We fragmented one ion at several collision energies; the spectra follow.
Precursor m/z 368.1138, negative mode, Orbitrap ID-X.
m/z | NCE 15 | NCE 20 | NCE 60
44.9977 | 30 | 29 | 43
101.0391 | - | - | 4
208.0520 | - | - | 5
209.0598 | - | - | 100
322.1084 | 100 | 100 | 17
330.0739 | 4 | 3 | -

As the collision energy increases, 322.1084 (C19H16NO4-) gives way to 209.0598 (C14H9O2-) as the dominant ion.
{"adduct": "[M+HCOO]-", "fragments": "322.1084 C19H16NO4-; 209.0598 C14H9O2-", "formula": "C19H17NO4", "smiles": "O=C(c1c(-c2ccccc2)oc2ccc(O)cc12)N1CCOCC1"}
